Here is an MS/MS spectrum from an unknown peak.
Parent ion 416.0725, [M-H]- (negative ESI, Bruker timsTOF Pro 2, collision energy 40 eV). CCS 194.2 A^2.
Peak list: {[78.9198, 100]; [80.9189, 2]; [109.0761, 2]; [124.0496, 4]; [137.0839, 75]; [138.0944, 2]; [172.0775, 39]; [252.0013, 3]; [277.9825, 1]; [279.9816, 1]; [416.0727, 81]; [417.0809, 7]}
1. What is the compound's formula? C18H20BrN5O2
2. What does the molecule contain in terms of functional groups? amide, benzene ring, pyrrolidine, aryl bromide
3. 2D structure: O=C(Nc1nnc2n1CCCC2)C1CCCN1C(=O)c1ccc(Br)cc1
